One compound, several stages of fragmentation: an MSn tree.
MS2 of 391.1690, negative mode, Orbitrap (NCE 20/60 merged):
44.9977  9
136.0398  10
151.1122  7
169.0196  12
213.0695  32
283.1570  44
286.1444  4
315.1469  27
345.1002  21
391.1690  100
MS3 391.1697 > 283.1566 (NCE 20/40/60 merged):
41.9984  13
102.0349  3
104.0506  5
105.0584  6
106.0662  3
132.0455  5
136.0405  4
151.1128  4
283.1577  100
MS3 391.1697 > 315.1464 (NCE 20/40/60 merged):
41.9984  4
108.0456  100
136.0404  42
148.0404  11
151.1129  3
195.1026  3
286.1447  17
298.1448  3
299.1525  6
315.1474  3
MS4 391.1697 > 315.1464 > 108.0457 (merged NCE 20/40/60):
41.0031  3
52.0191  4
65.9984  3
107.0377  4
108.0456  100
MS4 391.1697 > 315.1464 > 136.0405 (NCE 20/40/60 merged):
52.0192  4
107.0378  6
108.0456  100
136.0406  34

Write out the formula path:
C20H27N2O4S- -(C2H6NO2S)-> C18H21NO2-
1. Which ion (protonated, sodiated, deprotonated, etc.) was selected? [M-H]-
2. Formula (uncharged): C20H28N2O4S
3. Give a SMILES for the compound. CN(C)S(=O)(=O)c1ccc(C)c(NC(=O)C23CCC(C)(C(=O)C2)C3(C)C)c1
